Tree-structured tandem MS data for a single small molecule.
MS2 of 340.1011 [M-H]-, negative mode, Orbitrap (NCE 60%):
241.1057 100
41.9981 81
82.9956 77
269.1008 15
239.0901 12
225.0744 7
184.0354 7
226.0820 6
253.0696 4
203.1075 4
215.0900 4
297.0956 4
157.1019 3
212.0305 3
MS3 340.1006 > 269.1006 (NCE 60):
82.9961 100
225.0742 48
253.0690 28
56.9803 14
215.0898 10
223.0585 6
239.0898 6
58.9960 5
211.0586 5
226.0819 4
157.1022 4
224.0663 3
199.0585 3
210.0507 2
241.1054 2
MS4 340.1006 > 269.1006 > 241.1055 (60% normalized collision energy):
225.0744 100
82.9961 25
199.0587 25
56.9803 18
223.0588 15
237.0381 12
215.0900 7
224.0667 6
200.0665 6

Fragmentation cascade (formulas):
C19H18NO3S- -(C2HNO2)-> C17H17OS- -(CO)-> C16H17S-
- Which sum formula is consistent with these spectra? C19H19NO3S
- Resolved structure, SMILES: CC(C)(C)c1ccc(C2NC(=O)C(O)=C2C(=O)c2cccs2)cc1
- So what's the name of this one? 5-(4-tert-butylphenyl)-3-hydroxy-4-(2-thienylcarbonyl)-1,5-dihydro-2H-pyrrol-2-one
